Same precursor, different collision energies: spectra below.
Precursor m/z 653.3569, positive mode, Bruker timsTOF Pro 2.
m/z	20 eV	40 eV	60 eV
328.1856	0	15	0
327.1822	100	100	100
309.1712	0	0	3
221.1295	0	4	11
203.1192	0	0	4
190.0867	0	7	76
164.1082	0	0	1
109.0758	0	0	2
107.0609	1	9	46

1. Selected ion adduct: [2M+H]+
2. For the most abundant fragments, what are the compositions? 327.1822 C18H23N4O2+, 221.1295 C12H17N2O2+, 190.0867 C11H12NO2+, 107.0609 C6H7N2+
3. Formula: C18H22N4O2
4. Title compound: N-[(6-aminopyridin-3-yl)methyl]-N-methyl-4-(morpholin-4-yl)benzamide
5. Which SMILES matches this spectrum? CN(Cc1ccc(N)nc1)C(=O)c1ccc(N2CCOCC2)cc1
